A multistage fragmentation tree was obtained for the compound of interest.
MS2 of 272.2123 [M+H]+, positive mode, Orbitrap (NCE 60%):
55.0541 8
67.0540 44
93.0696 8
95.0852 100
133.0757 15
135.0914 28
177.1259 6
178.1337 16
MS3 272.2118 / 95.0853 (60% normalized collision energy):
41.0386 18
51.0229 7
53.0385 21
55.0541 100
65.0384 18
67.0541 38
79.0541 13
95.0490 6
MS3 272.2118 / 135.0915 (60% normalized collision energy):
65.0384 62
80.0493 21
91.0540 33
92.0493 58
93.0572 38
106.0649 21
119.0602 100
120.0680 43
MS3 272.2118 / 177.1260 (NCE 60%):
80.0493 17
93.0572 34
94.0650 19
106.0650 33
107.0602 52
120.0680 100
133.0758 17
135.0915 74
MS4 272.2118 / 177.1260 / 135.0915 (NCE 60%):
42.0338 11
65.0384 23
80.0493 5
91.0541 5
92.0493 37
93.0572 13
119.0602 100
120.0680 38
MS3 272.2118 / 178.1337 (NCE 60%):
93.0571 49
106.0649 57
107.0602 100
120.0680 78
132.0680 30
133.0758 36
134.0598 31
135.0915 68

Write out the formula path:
C17H26N3+, minus C10H15N3 gives C7H11+
C17H26N3+, minus C9H15N gives C8H11N2+
C17H26N3+, minus C7H11 gives C10H15N3+, minus C2H4N gives C8H11N2+
C17H26N3+, minus C7H10 gives C10H16N3+
formula	C17H25N3
smiles	Nc1ccc(N2CCN(C3CC4CCC3C4)CC2)cc1
